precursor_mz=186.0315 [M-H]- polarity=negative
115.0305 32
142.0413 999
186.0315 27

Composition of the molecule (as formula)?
C9H5N3O2
Fragmentation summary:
142.0413 C8H4N3-, 115.0305 C7H3N2-
Name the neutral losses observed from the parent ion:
CO2 (carbon dioxide) to 142.0413
Which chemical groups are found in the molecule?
carboxylic acid, nitrile, pyridine, pyrazole
Write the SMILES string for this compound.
N#Cc1ccn2ncc(C(=O)O)c2c1
MS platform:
Orbitrap ID-X
Which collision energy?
NCE 20
